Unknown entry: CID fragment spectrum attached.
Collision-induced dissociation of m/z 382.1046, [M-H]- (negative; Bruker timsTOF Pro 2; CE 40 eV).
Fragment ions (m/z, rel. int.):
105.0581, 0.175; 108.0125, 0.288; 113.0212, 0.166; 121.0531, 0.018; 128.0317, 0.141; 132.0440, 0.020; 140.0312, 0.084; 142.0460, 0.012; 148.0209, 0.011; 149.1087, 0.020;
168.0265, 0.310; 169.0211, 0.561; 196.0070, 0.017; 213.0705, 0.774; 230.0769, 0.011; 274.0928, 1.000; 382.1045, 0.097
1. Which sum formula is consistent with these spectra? C17H19F2N3O3S
2. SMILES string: c1c(F)cc(NCC(=O)Nc2ccc(C)c(S(=O)(=O)N(C)C)c2)cc1F
